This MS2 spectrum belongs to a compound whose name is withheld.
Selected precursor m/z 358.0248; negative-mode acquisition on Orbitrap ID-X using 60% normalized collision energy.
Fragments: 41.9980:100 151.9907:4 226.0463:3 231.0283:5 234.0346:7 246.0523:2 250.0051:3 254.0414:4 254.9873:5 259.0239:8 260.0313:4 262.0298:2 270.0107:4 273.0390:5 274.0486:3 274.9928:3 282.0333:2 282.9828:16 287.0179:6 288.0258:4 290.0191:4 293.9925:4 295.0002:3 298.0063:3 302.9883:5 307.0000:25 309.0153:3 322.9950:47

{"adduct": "[M-H]-", "neutral_mass": "359.0336", "fragments": "322.9950 C15H5ClF3NO2-; 307.0000 C15H5ClF3NO-; 41.9980 CNO-", "formula": "C16H10ClF4NO2", "class": "Organoheterocyclic compounds > Indoles and derivatives > Indolines", "smiles": "COc1ccc(Cl)cc1C1(F)C(=O)Nc2cc(C(F)(F)F)ccc21", "name": "Flindokalner"}
